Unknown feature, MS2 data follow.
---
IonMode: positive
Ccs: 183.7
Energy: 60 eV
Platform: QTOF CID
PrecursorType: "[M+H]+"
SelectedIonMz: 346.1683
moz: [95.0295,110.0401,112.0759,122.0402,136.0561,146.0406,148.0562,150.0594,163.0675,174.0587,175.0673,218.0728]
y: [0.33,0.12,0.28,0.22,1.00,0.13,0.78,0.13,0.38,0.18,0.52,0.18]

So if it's [M+H]+, the molecule itself is 346.1683 - 1.0073 = 345.1610 Da.
10 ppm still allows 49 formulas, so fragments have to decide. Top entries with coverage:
C17H20FN5O2 +2.7 ppm, 100%
C12H18F3N9 -7.8 ppm, 93%
C12H23N7O3S +7.9 ppm, 92%
best_formula=C17H20FN5O2 ppm_error=+2.7 rdbe=10
Breaking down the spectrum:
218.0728 C11H9FN3O+, loss of C6H12N2O
175.0673 C10H8FN2+, loss of C7H13N3O2
174.0587 C10H7FN2+, loss of C7H14N3O2
163.0675 C9H8FN2+, loss of C8H13N3O2
146.0406 C9H5FN+, loss of C8H16N4O2
112.0759 C6H10NO+, loss of C11H11FN4O
95.0295 C6H4F+, loss of C11H17N5O2
Each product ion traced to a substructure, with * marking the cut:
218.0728 *C(=O)Nc1cnn(-c2ccc(F)cc2)c1C
175.0673 *c1cnn(-c2ccc(F)cc2)c1C
174.0587 *c1cnn(-c2ccc(F)cc2)c1C
163.0675 *c1cnn(-c2ccc(F)cc2)c1*
Confirmed: Cc1c(NC(=O)NCCC2CNC(=O)C2)cnn1-c1ccc(F)cc1 (C17H20FN5O2).
